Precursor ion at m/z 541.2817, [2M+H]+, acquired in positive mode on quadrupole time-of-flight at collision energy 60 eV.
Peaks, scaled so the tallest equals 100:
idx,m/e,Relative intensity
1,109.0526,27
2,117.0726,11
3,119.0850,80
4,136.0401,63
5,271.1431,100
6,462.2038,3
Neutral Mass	270.1368
Precursor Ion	C32H37N4O4+
Formula	C16H18N2O2
Rdbe	9
Smiles	Cc1ccccc1CCNC(=O)c1ccn(C)c(=O)c1
Name	1-methyl-N-[2-(2-methylphenyl)ethyl]-2-oxo-1,2-dihydropyridine-4-carboxamide
